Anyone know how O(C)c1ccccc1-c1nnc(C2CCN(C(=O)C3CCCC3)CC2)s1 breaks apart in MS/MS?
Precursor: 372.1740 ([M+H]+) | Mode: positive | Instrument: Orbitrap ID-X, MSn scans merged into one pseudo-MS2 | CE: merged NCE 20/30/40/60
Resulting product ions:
# tall (30-100%)
69.0696 [C5H9+] / 276.1165 [C14H18N3OS+] / 372.1737 [C20H26N3O2S+]
# medium (5-30%)
56.0494 [C3H6N+] / 80.0494 [C5H6N+] / 82.0650 [C5H8N+] / 109.0759 / 151.0211 / 205.0430 [C10H9N2OS+] / 244.0665 [C13H12N2OS+] / 259.0898 [C14H15N2OS+]
# short (0-5%)
55.0542 [C4H7+] / 94.0650 [C6H8N+] / 107.0491 [C7H7O+] / 110.0599 [C6H8NO+] / 126.0370 / 151.0086 / 193.0429 [C9H9N2OS+] / 216.0716 [C12H12N2S+] / 354.1631 [C20H24N3OS+]
